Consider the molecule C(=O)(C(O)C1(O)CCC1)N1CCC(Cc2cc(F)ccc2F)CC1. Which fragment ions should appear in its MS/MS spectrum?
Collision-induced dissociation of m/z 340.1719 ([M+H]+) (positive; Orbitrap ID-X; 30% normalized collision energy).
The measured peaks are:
Medium: 55.0542 [C4H7+] 83.0491 [C5H7O+] 111.0440 [C6H7O2+] 127.0354 [C7H5F2+] 153.0510 [C9H7F2+] 210.1090 [C12H14F2N+] 240.1196 [C13H16F2NO+] 276.1560 [C17H20F2N+] 304.1508 [C18H20F2NO+] 322.1613 [C18H22F2NO2+]
Strong: 212.1246 [C12H16F2N+] 238.1038 [C13H14F2NO+]
